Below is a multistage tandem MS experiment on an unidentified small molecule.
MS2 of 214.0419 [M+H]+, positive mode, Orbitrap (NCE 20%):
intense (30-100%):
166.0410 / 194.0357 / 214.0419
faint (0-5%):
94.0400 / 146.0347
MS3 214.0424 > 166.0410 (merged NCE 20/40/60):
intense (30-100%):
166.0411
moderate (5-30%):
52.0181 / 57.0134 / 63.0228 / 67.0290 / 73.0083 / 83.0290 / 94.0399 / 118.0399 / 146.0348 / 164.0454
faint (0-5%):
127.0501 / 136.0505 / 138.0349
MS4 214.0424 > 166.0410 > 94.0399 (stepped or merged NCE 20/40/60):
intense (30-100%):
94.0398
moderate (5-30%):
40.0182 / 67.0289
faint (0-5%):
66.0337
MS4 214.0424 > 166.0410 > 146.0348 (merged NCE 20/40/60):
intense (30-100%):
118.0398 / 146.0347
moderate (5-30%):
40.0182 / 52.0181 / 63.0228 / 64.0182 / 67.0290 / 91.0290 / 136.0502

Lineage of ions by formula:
C8H6F2N3O2+ -(CHFO)-> C7H5FN3O+ -(FH)-> C7H4N3O+
Molecular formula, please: C8H5F2N3O2
Q: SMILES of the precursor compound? c1(C(=O)O)cnc2ccnn2c1C(F)F
